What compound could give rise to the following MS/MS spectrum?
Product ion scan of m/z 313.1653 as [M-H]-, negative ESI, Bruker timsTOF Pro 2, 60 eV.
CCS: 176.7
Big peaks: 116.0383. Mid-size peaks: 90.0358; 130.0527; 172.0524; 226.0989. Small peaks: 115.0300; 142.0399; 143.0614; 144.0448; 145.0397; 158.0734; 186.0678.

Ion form [M-H]-; neutral M computed as 313.1653 + 1.0073 = 314.1726.
Taking C17H22N4O2 from the 28 candidates at 10 ppm (-5.4 ppm error, RDBE 9).
Fragment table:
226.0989 C13H12N3O-, loss of C4H9NO
172.0524 C9H6N3O-, loss of C8H15NO
142.0399 C8H4N3-, loss of C9H17NO2
116.0383 C7H4N2-, loss of C10H17N2O2
90.0358 C6H4N-, loss of C11H17N3O2
ID: CCCNC(=O)C1CCN(C(=O)c2cccc3[nH]ncc23)CC1  FORMULA: C17H22N4O2
Remember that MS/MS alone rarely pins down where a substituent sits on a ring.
